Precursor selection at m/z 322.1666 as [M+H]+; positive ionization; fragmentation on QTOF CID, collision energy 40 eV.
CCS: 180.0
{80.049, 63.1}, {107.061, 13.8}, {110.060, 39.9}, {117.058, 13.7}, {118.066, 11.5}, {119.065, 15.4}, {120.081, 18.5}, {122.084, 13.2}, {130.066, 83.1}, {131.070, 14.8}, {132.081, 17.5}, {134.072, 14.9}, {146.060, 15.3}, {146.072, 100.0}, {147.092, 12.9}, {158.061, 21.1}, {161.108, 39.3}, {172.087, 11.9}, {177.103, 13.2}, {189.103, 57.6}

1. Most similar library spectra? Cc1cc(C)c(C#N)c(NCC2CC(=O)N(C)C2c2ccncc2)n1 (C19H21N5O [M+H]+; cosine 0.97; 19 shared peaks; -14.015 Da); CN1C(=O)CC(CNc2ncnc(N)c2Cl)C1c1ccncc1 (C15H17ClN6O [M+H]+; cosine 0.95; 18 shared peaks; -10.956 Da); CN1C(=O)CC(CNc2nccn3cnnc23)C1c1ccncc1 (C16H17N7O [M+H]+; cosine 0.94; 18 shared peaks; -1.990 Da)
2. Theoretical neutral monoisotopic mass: 321.1590
3. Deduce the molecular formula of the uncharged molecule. C18H19N5O
4. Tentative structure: Cc1ccnc(NCC2CC(=O)N(C)C2c2ccncc2)c1C#N
